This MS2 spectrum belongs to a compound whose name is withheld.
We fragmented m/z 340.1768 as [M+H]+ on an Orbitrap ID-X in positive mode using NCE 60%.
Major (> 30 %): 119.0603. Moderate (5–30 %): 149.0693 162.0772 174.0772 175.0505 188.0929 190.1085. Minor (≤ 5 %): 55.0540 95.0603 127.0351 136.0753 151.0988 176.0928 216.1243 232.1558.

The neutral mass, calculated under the [M+H]+ assumption, is 340.1768 - 1.0073 = 339.1695 Da.
Searched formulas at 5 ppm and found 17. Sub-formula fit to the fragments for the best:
C18H21N5O2 0.0 ppm, 99%
C13H22ClN9 +2.5 ppm, 92%
C15H22FN5O3 -3.4 ppm, 99%
Equal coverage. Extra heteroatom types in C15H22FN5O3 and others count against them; C18H21N5O2 stands (0.0 ppm, RDBE 11).
Top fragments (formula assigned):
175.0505 C9H7N2O2+, loss of C9H15N3
136.0753 C8H10NO+, loss of C10H12N4O
119.0603 C7H7N2+, loss of C11H15N3O2
Substructure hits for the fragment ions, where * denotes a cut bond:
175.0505 *C(=O)c1ccc(-c2cnn(C)c2)o1
Solution: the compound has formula C18H21N5O2 and SMILES Cn1cc(-c2ccc(C(=O)N3CCC(c4ccnn4C)CC3)o2)cn1.
